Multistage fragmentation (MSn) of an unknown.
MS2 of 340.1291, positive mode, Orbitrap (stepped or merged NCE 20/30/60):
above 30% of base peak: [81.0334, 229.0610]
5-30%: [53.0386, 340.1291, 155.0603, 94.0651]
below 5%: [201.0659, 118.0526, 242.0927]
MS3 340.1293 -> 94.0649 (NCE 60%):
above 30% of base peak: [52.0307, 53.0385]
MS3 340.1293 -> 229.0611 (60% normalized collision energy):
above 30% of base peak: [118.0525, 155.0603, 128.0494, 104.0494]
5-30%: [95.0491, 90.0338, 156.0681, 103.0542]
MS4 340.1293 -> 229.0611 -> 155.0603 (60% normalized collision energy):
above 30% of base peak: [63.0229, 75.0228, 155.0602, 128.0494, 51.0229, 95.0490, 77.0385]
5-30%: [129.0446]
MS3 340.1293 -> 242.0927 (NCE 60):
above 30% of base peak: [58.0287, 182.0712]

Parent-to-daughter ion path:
C18H18N3O4+ -(C12H10N2O4)-> C6H8N+
C18H18N3O4+ -(C6H9NO)-> C12H9N2O3+ -(C2H2O3)-> C10H7N2+
C18H18N3O4+ -(C5H6O2)-> C13H12N3O2+
Which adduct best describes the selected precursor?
[M+H]+
Provide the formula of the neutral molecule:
C18H17N3O4
Proposed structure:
Cc1c(C(=O)O)cnn1-c1ccc(C(=O)N(C)Cc2ccoc2)cc1
